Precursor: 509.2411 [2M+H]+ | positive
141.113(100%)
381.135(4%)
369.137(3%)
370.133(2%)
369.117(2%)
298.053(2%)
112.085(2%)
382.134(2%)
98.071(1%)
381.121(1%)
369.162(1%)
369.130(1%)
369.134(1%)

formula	C14H14N4O
smiles	Cc1cc(-c2nc(CCc3ccccc3)no2)n[nH]1
instrument	Bruker timsTOF Pro 2
collision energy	20 eV
ccs	215.6
